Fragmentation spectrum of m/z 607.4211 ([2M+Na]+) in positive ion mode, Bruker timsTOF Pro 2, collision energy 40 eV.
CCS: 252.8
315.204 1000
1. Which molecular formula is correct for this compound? C17H28N2O2
